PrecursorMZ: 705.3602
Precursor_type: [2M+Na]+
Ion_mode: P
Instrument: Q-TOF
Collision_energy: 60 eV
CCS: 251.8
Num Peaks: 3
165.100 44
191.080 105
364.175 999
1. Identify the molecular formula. C18H23N5O2
2. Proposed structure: O=C(NCCCN1CCCC1=O)NCc1ccc(-n2cccn2)cc1
